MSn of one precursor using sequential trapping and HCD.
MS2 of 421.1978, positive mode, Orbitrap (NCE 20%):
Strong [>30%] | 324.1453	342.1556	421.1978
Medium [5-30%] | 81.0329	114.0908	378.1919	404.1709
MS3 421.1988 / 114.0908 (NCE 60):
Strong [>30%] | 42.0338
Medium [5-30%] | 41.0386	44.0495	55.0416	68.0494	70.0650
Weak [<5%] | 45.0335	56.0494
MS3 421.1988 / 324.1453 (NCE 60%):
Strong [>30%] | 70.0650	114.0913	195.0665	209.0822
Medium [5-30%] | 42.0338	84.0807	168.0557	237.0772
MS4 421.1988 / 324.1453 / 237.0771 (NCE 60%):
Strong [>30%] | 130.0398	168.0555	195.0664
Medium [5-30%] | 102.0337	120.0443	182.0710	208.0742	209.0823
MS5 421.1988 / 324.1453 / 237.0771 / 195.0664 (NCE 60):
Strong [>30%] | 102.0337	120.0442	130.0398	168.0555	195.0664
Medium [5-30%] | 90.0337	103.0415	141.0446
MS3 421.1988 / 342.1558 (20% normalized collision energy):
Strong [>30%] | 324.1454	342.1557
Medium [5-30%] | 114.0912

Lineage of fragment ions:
C22H25N6O3+, minus C16H13N5O2 gives C6H12NO+
C22H25N6O3+, minus C5H7NO gives C17H18N5O2+, minus C4H9NO gives C13H9N4O+, minus C2H2O gives C11H7N4+
Question: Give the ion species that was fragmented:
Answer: [M+H]+
Question: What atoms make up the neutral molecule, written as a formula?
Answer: C22H24N6O3
Question: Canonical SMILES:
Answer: Nc1c(C(=O)NCc2ccco2)c2nc3ccccc3nc2n1CCN1CCOCC1
